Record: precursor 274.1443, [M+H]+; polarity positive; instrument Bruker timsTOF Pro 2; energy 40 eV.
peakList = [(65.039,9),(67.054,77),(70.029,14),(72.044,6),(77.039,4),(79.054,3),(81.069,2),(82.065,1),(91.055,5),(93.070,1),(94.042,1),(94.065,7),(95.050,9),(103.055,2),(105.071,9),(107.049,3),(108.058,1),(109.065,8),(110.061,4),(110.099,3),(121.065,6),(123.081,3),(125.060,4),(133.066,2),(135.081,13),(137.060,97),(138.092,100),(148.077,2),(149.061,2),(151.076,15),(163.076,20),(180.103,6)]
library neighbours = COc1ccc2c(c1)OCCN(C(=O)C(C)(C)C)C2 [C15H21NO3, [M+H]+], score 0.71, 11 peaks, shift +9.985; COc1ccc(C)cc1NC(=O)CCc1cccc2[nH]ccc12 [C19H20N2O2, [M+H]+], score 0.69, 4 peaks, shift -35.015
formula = C16H19NO3
fragments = 163.076 C10H11O2+; 151.076 C9H11O2+; 138.092 C8H12NO+; 137.060 C8H9O2+; 67.054 C5H7+
rdbe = 8
groups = amide; methoxy; benzene ring
smiles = O=C(C1CC=CC1)N1CCOc2cc(OC)ccc2C1
